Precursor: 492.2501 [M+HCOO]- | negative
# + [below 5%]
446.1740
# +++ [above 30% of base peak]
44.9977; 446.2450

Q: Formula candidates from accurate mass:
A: C27H33N3O3 (-0.7 ppm), C19H37N5O5S (+0.8 ppm), C21H39Cl2N5O (-2.8 ppm), C16H35F2N5O7 (+3.2 ppm), C16H36ClF2N7O3 (-3.9 ppm); 45 CHNOPSFCl formulas within 5 ppm
Q: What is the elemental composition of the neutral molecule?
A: C27H33N3O3
Q: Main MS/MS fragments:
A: 446.2450 C27H32N3O3-
Q: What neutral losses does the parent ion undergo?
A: CH2O2 (formic acid from the adduct) to 446.2450
Q: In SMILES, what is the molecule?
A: CC1CCN(C(=O)C2CCN(C(=O)Nc3cccc(-c4ccc5c(c4)CCO5)c3)CC2)CC1
Q: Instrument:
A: Orbitrap ID-X
Q: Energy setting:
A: 20% (normalized)
